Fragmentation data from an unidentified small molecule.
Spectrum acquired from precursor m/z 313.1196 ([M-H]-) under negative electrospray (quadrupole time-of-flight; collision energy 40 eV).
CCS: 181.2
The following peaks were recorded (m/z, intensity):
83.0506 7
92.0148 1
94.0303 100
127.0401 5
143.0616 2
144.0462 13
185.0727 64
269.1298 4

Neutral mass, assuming [M-H]-: 313.1196 + 1.0073 = 314.1269 Da.
Q: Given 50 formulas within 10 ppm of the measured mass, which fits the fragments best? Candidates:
C17H18N2O4 +0.7 ppm, 100%
C10H18N8O2S -1.5 ppm, 100%
C14H19FN2O5 -2.9 ppm, 100%
C11H19N6O3P +4.0 ppm, 100%
Tie-break: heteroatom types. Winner C17H18N2O4 (+0.7 ppm, RDBE 10); runner-up C10H18N8O2S needs more element kinds.
Explained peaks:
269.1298 C16H17N2O2-, loss of carbon dioxide (CO2)
185.0727 C11H9N2O-, loss of C6H8O3
127.0401 C6H7O3-, loss of C11H10N2O
94.0303 C5H4NO-, loss of C12H13NO3
83.0506 C5H7O-, loss of C12H10N2O3
Q: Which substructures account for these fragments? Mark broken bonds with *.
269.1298 *C(C)(C)CC(=O)Nc1cccc(Oc2ccncc2)c1
185.0727 *Nc1cccc(Oc2ccncc2)c1
127.0401 *C(=O)CC(C)(C)C(=O)O
94.0303 *Oc1ccncc1
Annotation: CC(C)(CC(=O)Nc1cccc(Oc2ccncc2)c1)C(=O)O, C17H18N2O4
